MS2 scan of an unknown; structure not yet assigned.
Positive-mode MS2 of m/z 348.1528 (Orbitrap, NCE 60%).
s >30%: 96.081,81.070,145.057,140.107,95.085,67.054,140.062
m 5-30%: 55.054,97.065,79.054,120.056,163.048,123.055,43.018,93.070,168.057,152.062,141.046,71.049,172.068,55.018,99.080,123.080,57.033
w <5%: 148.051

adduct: [M+H]+
neutral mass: 347.1457
precursor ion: C15H21F3N3O3+
fragments: 145.057 C6H7F2N2+; 96.081 C6H10N+; 81.070 C6H9+
formula: C15H20F3N3O3
rdbe: 6
groups: carboxylic acid; amide; piperidine; pyrazole; trifluoromethyl
smiles: FC(F)(F)c1nn(C)cc1CC(=O)N1CCCC(CCC(=O)O)C1
